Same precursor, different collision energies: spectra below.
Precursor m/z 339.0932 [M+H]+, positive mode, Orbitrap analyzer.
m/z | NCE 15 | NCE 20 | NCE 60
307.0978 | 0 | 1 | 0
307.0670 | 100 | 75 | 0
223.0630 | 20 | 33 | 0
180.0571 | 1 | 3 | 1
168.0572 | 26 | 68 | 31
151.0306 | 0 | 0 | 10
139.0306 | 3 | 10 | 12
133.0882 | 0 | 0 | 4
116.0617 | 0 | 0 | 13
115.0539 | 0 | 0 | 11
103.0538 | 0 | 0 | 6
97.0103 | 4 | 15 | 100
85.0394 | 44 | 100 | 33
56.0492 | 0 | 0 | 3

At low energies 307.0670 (C15H16ClN2OS+) dominates the spectrum; 97.0103 (C5H5S+) does so at high energies.
{"fragments": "307.0670 C15H16ClN2OS+, 223.0630 C11H12ClN2O+, 168.0572 C9H11ClN+, 151.0306 C9H8Cl+, 139.0306 C8H8Cl+, 116.0617 C9H8+, 115.0539 C9H7+, 97.0103 C5H5S+", "formula": "C16H19ClN2O2S", "smiles": "COC(C)(CNC(=O)NCc1cccs1)c1cccc(Cl)c1"}
